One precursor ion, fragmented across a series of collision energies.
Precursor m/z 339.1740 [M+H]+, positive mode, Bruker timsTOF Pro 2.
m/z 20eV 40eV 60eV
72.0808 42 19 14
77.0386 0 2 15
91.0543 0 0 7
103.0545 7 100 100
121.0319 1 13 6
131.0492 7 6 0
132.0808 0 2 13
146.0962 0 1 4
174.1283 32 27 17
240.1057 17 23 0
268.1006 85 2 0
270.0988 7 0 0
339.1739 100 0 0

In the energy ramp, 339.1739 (C17H27N2O3S+) starts as the base peak and 103.0545 (C8H7+) ends as it.
Q: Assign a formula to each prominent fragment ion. 268.1006 C13H18NO3S+, 240.1057 C12H18NO2S+, 174.1283 C12H16N+, 132.0808 C9H10N+, 121.0319 C4H9O2S+, 103.0545 C8H7+, 77.0386 C6H5+, 72.0808 C4H10N+
Which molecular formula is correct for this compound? C17H26N2O3S
Structure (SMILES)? C(C)(C(=O)NCCCS(C)(=O)=O)(c1ccccc1)N1CCCC1
Record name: N-(3-methanesulfonylpropyl)-2-phenyl-2-(pyrrolidin-1-yl)propanamide
